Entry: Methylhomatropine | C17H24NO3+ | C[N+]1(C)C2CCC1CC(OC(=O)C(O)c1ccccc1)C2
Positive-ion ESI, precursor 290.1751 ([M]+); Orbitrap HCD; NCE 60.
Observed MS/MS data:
strong (>30%): 93.0695 138.1275 156.1380
medium (5-30%): 44.0492 46.0649 67.0538 71.0726 91.0538 95.0488 95.0851
weak (<5%): 58.0648 70.0648 72.0803 77.0382 82.0648 112.1117
